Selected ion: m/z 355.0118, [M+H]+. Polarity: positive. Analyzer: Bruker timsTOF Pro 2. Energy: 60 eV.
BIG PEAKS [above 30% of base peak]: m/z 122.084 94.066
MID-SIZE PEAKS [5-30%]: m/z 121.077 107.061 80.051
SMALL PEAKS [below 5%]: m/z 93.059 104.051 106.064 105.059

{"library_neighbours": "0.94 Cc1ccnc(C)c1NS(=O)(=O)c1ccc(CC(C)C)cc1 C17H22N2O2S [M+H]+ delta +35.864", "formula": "C14H15BrN2O2S", "name": "2-bromo-N-(2,4-dimethylpyridin-3-yl)-4-methylbenzene-1-sulfonamide", "smiles": "Cc1ccc(S(=O)(=O)Nc2c(C)ccnc2C)c(Br)c1"}
